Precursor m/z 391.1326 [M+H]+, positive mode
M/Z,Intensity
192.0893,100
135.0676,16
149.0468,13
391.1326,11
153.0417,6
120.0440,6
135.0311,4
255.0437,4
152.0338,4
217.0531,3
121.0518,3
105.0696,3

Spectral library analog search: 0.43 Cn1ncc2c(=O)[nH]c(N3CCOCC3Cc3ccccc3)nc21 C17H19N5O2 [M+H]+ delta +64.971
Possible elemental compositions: C19H22N2O5S (+1.0 ppm), C17H19ClF4N4 (+4.8 ppm), C9H20F6N6O2S (-5.0 ppm); 74 CHNOPSFCl formulas within 5 ppm
Assigned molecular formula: C19H22N2O5S
Product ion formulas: 192.0893 C10H12N2O2+; 149.0468 C8H7NO2+; 135.0676 C8H9NO+
Compound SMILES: C1CN(C)C(=O)c2cc(NS(=O)(=O)c3cc(C)c(C)cc3OC)ccc2O1
MS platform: Orbitrap ID-X
Which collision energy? NCE 20/30/60 merged
